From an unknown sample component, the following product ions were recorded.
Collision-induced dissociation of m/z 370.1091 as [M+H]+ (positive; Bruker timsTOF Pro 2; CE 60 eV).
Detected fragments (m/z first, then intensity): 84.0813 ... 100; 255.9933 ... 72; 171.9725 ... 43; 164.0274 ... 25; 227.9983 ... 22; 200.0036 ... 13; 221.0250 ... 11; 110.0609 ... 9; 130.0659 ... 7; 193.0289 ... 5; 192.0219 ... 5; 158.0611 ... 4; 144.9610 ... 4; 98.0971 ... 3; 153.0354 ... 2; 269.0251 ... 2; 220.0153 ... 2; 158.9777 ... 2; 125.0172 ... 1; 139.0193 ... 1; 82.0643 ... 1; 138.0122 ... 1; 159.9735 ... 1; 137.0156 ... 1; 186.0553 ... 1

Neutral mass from [M+H]+: 370.1091 - 1.0073 = 369.1018 Da.
A 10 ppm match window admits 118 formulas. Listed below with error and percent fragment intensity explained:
C17H21Cl2N3O2 +2.0 ppm, 97%
C16H21ClN3O3P +2.5 ppm, 98%
C8H16F5N7O2S +3.2 ppm, 92%
C12H20FN3O7S +3.3 ppm, 87%
Equal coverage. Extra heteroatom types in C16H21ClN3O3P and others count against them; C17H21Cl2N3O2 stands (+2.0 ppm, RDBE 8).
Fragment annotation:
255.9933 C11H8Cl2NO2+, loss of C6H14N2
227.9983 C10H8Cl2NO+, loss of C7H14N2O
171.9725 C7H4Cl2N+, loss of C10H18N2O2
164.0274 C9H7ClN+, loss of C8H15ClN2O2
84.0813 C5H10N+, loss of C12H12Cl2N2O2; tetrahydropyridinium (piperidine type)
Putative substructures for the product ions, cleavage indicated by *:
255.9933 *C(=O)C1CCN(c2cc(Cl)ccc2Cl)C1=O
227.9983 *C1CCN(c2cc(Cl)ccc2Cl)C1=O
171.9725 *CN(*)c1cc(Cl)ccc1Cl
ID: CNC1CCCN(C(=O)C2CCN(c3cc(Cl)ccc3Cl)C2=O)C1  FORMULA: C17H21Cl2N3O2
